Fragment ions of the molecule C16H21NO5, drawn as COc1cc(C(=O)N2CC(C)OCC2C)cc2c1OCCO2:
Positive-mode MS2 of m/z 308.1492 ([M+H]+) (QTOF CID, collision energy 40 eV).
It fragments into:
strong, over 30%: 193.050 [C10H9O4+] 165.055 [C9H9O3+]. medium, 5 to 30%: 137.024 [C7H5O3+] 107.013 [C6H3O2+].
